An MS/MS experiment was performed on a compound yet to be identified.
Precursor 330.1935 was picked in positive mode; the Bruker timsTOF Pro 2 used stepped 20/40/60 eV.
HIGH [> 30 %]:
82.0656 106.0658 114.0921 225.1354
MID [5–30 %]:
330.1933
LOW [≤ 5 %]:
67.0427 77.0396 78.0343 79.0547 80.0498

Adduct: [M+H]+
Formula: C17H23N5O2
Smiles: COC1CC(C(=O)Nc2ccn(CCc3ccncc3)n2)N(C)C1
Name: (2S,4S)-4-methoxy-1-methyl-N-{1-[2-(pyridin-4-yl)ethyl]-1H-pyrazol-3-yl}pyrrolidine-2-carboxamide
